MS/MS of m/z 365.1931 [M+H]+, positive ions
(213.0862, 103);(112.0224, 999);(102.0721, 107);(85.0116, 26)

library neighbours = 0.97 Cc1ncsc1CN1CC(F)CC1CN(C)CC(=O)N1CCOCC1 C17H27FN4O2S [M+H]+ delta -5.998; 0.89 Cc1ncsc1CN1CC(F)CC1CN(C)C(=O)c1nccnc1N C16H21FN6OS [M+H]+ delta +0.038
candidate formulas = C17H25FN6S (+3.5 ppm), C15H27F2N4O2P (+5.1 ppm), C10H26F2N6O6 (-6.5 ppm), C13H28N6O4S (-9.5 ppm); 50 CHNOPSFCl formulas within 10 ppm
formula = C17H25FN6S
smiles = Cc1ncsc1CN1CC(F)CC1CN(C)Cc1nc(C2CC2)n[nH]1
instrument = Bruker timsTOF Pro 2
collision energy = 40 eV
